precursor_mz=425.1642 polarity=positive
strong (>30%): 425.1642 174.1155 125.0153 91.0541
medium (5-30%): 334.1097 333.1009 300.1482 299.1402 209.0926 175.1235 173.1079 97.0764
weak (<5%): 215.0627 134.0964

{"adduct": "[M+H]+", "formula": "C24H25ClN2O3", "precursor_ion": "C24H26ClN2O3+", "smiles": "O=c1cc(CN2CCN(Cc3ccccc3)CC2)occ1OCc1cccc(Cl)c1", "instrument": "Orbitrap ID-X", "collision_energy": "NCE 30%"}
